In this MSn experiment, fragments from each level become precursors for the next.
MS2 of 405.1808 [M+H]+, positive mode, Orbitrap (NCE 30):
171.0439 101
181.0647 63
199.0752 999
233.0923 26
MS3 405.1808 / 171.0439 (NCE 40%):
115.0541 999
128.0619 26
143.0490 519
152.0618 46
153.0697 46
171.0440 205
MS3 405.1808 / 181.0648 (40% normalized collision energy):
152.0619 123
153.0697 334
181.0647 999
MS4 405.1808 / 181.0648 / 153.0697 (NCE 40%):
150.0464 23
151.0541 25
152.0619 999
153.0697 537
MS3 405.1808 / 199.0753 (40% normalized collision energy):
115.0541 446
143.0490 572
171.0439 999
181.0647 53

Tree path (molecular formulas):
C24H25N2O4+, minus C13H18N2O2 gives C11H7O2+
C24H25N2O4+, minus C11H16N2O3 gives C13H9O+, minus CO gives C12H9+
C24H25N2O4+, minus C11H14N2O2 gives C13H11O2+
FORMULA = C24H24N2O4
SMILES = CCOc1ccc2ccccc2c1C(=O)Nc1ccc(N2CCCC2=O)c(OC)c1
